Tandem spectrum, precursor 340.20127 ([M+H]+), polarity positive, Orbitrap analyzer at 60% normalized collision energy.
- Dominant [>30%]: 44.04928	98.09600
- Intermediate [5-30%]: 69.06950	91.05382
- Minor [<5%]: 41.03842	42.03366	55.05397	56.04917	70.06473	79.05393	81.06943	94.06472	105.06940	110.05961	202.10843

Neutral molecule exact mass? 339.1947
Which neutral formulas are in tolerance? C15H26ClN7 (+0.5 ppm), C15H25F4N3O (+1.8 ppm), C20H25N3O2 (-2.0 ppm); 15 CHNOPSFCl formulas within 5 ppm
Suggest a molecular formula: C20H25N3O2
Do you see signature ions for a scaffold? 91.05382 = benzyl/tropylium
Can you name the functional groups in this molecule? urea; benzene ring; pyridine; piperidine
Proposed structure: Cc1cccc(OCC2CCCN(C(=O)NCc3ccccc3)C2)n1
